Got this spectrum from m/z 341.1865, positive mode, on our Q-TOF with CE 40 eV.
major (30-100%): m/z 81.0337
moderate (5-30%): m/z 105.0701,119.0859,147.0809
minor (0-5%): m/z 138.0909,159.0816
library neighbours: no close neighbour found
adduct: [M+H]+
formula: C20H24N2O3
fragments: 147.0809 C10H11O+; 119.0859 C9H11+; 105.0701 C8H9+; 81.0337 C5H5O+
smiles: Cc1ccc(CCC(=O)NCC(=O)N(Cc2ccco2)C2CC2)cc1
